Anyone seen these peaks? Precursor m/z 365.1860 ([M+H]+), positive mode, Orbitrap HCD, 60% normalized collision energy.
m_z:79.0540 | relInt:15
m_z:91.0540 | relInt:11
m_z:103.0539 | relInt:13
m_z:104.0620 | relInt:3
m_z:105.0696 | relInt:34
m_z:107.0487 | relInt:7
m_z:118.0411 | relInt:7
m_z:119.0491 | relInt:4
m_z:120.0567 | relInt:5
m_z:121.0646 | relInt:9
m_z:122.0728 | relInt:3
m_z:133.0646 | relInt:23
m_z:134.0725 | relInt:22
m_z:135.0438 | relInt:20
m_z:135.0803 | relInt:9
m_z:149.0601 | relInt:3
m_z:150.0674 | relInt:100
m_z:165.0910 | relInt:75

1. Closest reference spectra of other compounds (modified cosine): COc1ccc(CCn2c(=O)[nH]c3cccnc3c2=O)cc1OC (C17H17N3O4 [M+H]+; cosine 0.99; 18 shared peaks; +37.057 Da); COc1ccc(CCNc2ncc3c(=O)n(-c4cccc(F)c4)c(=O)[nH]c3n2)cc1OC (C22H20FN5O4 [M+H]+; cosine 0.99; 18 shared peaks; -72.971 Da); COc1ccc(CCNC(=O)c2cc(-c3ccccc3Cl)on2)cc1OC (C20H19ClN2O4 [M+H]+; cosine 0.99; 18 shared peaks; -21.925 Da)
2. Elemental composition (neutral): C22H24N2O3
3. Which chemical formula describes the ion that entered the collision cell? C22H25N2O3+
4. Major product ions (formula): 165.0910 C10H13O2+, 150.0674 C9H10O2+, 135.0438 C8H7O2+, 134.0725 C9H10O+, 133.0646 C9H9O+, 105.0696 C8H9+, 103.0539 C8H7+, 79.0540 C6H7+
5. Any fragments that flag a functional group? 121.0646 = methoxybenzyl; 91.0540 = benzyl/tropylium
6. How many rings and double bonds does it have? 12
7. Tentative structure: O=c1nc(C)n(CCc2ccc(OC)c(OC)c2)c(C)c1-c1ccccc1
8. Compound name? 1-[2-(3,4-dimethoxyphenyl)ethyl]-2,6-dimethyl-5-phenyl-4(1H)-pyrimidinone
